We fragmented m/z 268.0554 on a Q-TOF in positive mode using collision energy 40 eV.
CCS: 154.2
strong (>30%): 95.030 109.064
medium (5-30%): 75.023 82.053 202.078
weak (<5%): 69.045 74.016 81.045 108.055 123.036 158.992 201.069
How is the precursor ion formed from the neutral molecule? [M+H]+
Which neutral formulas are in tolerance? C11H10FN3O2S (+1.3 ppm), C8H11F2N3O3S (-3.0 ppm), C9H15FNO3PS (-4.9 ppm), C10H15ClFNO2S (-5.5 ppm); 33 CHNOPSFCl formulas within 10 ppm
Molecular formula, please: C11H10FN3O2S
Putative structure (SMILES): Cc1ccnc(NS(=O)(=O)c2ccc(F)cc2)n1
